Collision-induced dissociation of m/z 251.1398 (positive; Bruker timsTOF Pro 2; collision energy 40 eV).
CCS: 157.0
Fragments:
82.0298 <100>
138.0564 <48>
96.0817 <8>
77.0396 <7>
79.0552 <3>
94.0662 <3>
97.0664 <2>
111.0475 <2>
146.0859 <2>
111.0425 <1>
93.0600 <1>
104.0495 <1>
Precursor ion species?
[M+H]+
Which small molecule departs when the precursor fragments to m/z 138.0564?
C6H11NO
Write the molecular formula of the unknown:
C13H18N2O3
Sum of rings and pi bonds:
6
Q: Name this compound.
5-(5-ethyl-3-methyl-1,2-oxazole-4-carbonyl)-5-azaspiro[2.4]heptan-7-ol
Structure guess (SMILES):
CCc1onc(C)c1C(=O)N1CC(O)C2(CC2)C1
